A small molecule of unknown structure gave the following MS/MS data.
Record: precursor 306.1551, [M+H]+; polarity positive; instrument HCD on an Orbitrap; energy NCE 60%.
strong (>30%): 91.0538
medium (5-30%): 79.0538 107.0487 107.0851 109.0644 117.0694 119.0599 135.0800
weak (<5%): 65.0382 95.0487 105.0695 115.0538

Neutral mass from [M+H]+: 306.1551 - 1.0073 = 305.1478 Da.
Within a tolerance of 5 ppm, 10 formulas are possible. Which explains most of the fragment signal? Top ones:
C9H20ClN9O -0.4 ppm, 91%
C12H21F2N5S -2.5 ppm, 69%
C14H19N5O3 -3.2 ppm, 100%
C12H18F3N5O +4.8 ppm, 98%
Coverage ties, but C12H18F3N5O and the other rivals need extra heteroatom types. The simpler C14H19N5O3 is right (-3.2 ppm; RDBE 8).
So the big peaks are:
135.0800 C9H11O+, loss of C5H9N5O2
117.0694 C9H9+, loss of C5H11N5O3
115.0538 C9H7+, loss of C5H13N5O3
109.0644 C7H9O+, loss of C7H11N5O2
107.0851 C8H11+, loss of C6H9N5O3
107.0487 C7H7O+, loss of C7H13N5O2
105.0695 C8H9+, loss of C6H11N5O3
91.0538 C7H7+, loss of C7H13N5O3; benzyl/tropylium
79.0538 C6H7+, loss of C8H13N5O3
Product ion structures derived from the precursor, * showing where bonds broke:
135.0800 *Cc1ccccc1OCC
91.0538 *Cc1ccccc1*
79.0538 *c1ccccc1*
Best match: CCOc1ccccc1CNCCNC(=O)c1nonc1N [C14H19N5O3]
